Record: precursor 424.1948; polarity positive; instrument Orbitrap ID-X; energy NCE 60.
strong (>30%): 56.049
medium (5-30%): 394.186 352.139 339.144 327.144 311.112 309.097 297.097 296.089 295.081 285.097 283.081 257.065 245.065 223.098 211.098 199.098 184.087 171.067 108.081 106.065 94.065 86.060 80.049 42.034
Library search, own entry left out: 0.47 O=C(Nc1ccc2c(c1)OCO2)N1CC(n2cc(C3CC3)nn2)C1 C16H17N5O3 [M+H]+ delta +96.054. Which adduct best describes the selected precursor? [M+H]+. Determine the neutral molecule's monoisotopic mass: 423.1882. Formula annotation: C20H24F3N5O2. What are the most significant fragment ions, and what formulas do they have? 285.097 C12H12F3N4O+; 86.060 C4H8NO+; 56.049 C3H6N+. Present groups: tertiary amine; pyridine; piperidine; pyrrolidine; pyrazole; trifluoromethyl. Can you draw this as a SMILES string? CC(C)n1nc(-c2cnc(N)c(OC(F)(F)F)c2)cc1C1C2CN(C3COC3)CC21. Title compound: DLK-IN-1.
